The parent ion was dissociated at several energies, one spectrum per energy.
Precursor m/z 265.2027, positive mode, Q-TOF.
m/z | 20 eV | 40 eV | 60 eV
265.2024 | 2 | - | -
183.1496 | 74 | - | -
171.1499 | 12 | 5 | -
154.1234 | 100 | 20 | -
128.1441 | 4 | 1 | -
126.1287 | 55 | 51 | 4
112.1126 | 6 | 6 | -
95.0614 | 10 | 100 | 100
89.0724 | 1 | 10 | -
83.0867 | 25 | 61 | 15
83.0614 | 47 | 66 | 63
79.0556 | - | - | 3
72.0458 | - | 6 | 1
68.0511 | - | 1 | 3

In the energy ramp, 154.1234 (C9H16NO+) starts as the base peak and 95.0614 (C5H7N2+) ends as it.
{"adduct": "[M+H]+", "formula": "C14H24N4O", "smiles": "CCN(C(=O)NCc1c[nH]nc1C)C1CCCCC1"}
